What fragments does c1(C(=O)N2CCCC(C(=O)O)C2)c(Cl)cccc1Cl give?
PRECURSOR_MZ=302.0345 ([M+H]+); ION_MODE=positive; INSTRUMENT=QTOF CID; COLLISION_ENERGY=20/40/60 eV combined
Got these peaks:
Product m/z: 108.9842, 144.9610, 172.9569, 256.0299, 284.0247, 302.0354
Rel. Int.: 9, 25, 100, 9, 23, 7
ann: C6H2Cl+, C6H3Cl2+, C7H3Cl2O+, C12H12Cl2NO+, C13H12Cl2NO2+, C13H14Cl2NO3+
